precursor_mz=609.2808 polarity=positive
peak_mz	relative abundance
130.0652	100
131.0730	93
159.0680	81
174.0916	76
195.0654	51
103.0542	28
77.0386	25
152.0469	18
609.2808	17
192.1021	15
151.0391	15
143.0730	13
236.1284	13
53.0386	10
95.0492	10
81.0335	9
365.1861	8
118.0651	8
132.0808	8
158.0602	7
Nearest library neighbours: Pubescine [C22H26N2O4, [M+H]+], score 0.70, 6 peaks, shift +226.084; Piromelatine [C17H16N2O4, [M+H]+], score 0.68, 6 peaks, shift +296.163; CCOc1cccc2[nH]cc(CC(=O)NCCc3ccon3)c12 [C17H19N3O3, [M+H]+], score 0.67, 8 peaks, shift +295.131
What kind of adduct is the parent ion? [M+H]+
Possible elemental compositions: C33H40N2O9 (+0.2 ppm), C33H44Cl2F2N2O2 (-2.1 ppm), C29H48Cl2FN2O4P (+3.7 ppm), C27H44ClF2N4O5P (+4.8 ppm); 277 CHNOPSFCl formulas within 5 ppm
State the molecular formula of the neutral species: C33H40N2O9
What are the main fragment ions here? 159.0680 C10H9NO+, 131.0730 C9H9N+, 130.0652 C9H8N+
Which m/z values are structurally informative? 130.0652 = indolylmethyl (quinolinium), 77.0386 = phenyl
Which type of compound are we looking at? Yohimbine alkaloids
Which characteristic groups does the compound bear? ester, methoxy, tertiary amine, benzene ring, indole, piperidine
Can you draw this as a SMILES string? COC(=O)C1C2CC3c4[nH]c5cc(OC)ccc5c4CCN3CC2CC(OC(=O)c2cc(OC)c(OC)c(OC)c2)C1OC
What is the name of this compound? reserpine
Instrument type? Orbitrap ID-X, MSn scans merged into one pseudo-MS2
Which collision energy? stepped or merged NCE 20/40/45/60
